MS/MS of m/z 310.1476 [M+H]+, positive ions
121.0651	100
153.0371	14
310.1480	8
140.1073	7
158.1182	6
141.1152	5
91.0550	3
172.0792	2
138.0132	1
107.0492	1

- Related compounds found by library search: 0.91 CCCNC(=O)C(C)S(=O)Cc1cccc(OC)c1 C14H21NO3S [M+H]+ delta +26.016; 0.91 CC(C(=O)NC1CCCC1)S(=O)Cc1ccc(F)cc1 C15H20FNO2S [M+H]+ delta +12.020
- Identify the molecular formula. C16H23NO3S
- Can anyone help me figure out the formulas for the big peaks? 153.0371 C8H9OS+; 141.1152 C8H15NO+; 140.1073 C8H14NO+; 121.0651 C8H9O+
- Structural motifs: amide, methoxy, benzene ring
- SMILES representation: COc1cccc(CS(=O)C(C)C(=O)NC2CCCC2)c1
- Which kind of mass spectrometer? Bruker timsTOF Pro 2
- Energy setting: 20 eV
- Collision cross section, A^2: 169.4
